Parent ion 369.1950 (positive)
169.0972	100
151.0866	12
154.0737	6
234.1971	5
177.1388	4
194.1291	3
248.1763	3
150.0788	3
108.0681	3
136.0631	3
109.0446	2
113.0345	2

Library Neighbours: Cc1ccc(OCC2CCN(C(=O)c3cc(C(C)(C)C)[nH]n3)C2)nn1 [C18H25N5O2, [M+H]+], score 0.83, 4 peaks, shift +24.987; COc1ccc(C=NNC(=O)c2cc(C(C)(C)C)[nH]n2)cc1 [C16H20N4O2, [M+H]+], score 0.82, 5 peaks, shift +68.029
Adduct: [M+H]+
Neutral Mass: 368.1882
Candidate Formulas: C15H30F2N4S2 (-0.7 ppm), C17H28N4O3S (-1.3 ppm), C17H25F5N2O (-2.7 ppm), C10H28N10OS2 (-3.2 ppm), C17H31ClF2N2S (+3.4 ppm); 25 CHNOPSFCl formulas within 5 ppm
Formula: C17H28N4O3S
Precursor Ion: C17H29N4O3S+
Fragments: 234.1971 C14H24N3+; 194.1291 C10H16N3O+; 151.0866 C8H11N2O+
Smiles: CN=S1(=O)CCC2(CC1)CN(C(=O)c1nc[nH]c1C(C)(C)C)CCO2
Instrument: Orbitrap ID-X
Collision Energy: NCE 60%
